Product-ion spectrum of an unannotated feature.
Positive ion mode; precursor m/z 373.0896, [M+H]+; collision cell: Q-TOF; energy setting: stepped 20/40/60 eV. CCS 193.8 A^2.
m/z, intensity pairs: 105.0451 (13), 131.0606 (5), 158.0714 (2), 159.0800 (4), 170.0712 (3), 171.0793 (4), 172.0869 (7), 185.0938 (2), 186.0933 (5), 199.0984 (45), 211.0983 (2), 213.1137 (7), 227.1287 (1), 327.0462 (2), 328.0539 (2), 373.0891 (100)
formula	C18H17ClN4OS
smiles	Cc1cc(N2CCOC(c3ccc(Cl)s3)C2)nc(-c2ccncc2)n1
